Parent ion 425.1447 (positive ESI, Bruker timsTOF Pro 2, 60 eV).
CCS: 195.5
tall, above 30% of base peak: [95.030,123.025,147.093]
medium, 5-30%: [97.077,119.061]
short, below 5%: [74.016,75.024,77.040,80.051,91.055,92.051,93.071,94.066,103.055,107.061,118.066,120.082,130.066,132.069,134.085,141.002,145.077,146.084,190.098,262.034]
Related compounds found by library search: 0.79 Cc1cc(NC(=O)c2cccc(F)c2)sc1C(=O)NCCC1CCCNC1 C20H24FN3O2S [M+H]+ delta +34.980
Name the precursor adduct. [M+H]+
Mass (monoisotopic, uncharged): 424.1369
Which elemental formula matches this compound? C22H21FN4O2S
Loss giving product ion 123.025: C15H18N4OS
Functional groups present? amide; benzene ring; thiophene; pyrimidine; aryl fluoride
Proposed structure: c1ccc(C(=O)Nc2cc(C)c(C(=O)NCCc3cnc(C4CC4)nc3)s2)cc1F
